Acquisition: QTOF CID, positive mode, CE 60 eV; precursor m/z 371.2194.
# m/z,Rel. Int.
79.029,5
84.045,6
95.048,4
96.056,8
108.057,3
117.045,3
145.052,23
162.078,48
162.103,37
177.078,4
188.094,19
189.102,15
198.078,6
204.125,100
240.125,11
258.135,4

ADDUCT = [M+H]+
FORMULA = C19H26N6O2
GROUPS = amide, lactam, pyrazole, pyrimidine
NAME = 1-tert-butyl-5-oxo-N-[3-(propan-2-yl)-1-(pyrimidin-2-yl)-1H-pyrazol-5-yl]pyrrolidine-3-carboxamide
SMILES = CC(C)c1cc(NC(=O)C2CC(=O)N(C(C)(C)C)C2)n(-c2ncccn2)n1
